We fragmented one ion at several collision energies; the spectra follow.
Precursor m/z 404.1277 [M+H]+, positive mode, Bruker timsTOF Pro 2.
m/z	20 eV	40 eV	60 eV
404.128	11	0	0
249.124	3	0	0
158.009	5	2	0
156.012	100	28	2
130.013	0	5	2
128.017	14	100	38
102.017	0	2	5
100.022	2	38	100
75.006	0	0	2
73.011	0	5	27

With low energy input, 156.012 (C6H6NO2S+) is the prominent product ion; with high energy input, 100.022 (C4H6NS+) is.
What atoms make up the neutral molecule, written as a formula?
C19H21N3O5S
Write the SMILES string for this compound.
Cc1csc(=O)n1CC(=O)N1CC(C(=O)N2CCOCC2)Oc2ccccc21
